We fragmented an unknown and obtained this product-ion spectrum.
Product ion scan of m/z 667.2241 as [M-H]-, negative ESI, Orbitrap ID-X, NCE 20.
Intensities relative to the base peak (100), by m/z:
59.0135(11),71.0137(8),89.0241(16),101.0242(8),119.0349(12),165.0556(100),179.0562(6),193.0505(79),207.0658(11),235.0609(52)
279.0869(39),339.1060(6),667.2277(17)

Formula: C31H40O16
Smiles: COc1ccc(C=CC(=O)OC2C(C)OC(OC3C=C(CO)C4C(OC5OC(CO)C(O)C(O)C5O)OC=CC34)C(O)C2O)cc1O
Name: Scropheanoside I
